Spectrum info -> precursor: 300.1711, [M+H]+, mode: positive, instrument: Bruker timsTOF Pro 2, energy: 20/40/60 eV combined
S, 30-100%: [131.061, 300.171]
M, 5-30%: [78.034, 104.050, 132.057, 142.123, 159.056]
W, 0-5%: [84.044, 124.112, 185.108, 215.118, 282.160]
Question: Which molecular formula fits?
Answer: C17H21N3O2
Question: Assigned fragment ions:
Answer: 282.160 C17H20N3O+; 159.056 C9H7N2O+; 142.123 C8H16NO+; 131.061 C8H7N2+; 124.112 C8H14N+; 104.050 C7H6N+; 78.034 C5H4N+
Question: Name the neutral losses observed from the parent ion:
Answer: H2O (water) to 282.160
Question: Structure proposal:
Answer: C1C(C)OC(C2CC2)CN1C(=O)Cc1cnn2ccccc12
Question: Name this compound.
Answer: 1-(2-cyclopropyl-6-methylmorpholin-4-yl)-2-{pyrazolo[1,5-a]pyridin-3-yl}ethan-1-one
